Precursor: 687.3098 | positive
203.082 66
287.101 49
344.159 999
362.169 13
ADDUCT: [2M+H]+
NEUTRAL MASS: 343.1508
FORMULA: C16H20F3N3O2
SMILES: c1ccc(NC(=O)NC2CC2)cc1C(=O)N(CCC)CC(F)(F)F
NAME: 3-[(cyclopropylcarbamoyl)amino]-N-propyl-N-(2,2,2-trifluoroethyl)benzamide
INSTRUMENT: Bruker timsTOF Pro 2
COLLISION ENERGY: stepped 20/40/60 eV
CCS: 251.1
